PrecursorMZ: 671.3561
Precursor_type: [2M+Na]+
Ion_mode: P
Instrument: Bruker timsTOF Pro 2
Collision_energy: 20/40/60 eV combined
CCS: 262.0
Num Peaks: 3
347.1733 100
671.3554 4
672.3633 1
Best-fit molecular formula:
C20H24N2O2
Which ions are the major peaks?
347.1733 C20H24N2NaO2+
Ring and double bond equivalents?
10
